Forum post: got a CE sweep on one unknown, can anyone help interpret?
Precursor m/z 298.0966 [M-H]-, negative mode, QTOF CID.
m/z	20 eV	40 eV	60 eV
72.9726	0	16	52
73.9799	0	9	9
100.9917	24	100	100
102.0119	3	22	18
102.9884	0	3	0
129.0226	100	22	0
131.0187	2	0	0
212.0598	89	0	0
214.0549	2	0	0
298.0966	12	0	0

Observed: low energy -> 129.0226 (C5H6ClN2-) base peak; high energy -> 100.9917 (C3H2ClN2-) base peak.
{"fragments": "212.0598 C9H11ClN3O-, 129.0226 C5H6ClN2-, 100.9917 C3H2ClN2-", "formula": "C13H18ClN3O3", "smiles": "CCn1ncc(Cl)c1C(=O)N(CC(C)C(=O)O)C1CC1"}
